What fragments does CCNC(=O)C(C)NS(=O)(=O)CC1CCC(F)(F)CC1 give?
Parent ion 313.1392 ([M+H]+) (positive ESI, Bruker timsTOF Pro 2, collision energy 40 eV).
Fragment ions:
# m/e|RelativeIntensity|Ion
113.076|999|C7H10F+
93.070|516|C7H9+
111.061|234|C7H8F+
91.055|214|C7H7+
77.038|125|C6H5+
85.045|61|C5H6F+
73.045|52|C4H6F+
67.054|42|C5H7+
163.054|31|C5H11N2O2S+
117.102|22|C5H13N2O+
74.006|22|C2H4NS+
90.001|21|C2H4NOS+
